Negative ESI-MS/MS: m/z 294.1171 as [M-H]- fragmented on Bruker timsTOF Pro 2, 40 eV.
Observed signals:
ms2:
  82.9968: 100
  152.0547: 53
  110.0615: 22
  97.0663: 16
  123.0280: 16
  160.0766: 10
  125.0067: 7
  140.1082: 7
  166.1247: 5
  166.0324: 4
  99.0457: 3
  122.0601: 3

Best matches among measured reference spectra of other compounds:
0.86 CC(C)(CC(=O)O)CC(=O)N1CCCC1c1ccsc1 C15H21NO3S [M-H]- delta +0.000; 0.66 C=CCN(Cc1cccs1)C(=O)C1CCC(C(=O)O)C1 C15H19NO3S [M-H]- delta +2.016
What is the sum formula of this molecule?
C15H21NO3S
Product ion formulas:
152.0547 C8H10NS-; 123.0280 C7H7S-; 110.0615 C6H8NO-; 97.0663 C6H9O-; 82.9968 C4H3S-
Proposed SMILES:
CC(C)(CC(=O)O)CC(=O)N1CCCC1c1cccs1
